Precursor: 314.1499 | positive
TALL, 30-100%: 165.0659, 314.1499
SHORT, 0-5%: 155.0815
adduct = [M+H]+
formula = C17H19N3O3
fragments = 165.0659 C8H9N2O2+
rdbe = 10
groups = amide, benzene ring, pyrimidine
smiles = Cc1ncn(CC(=O)NCC2COc3ccccc32)c(=O)c1C
instrument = Orbitrap ID-X
collision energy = NCE 20%
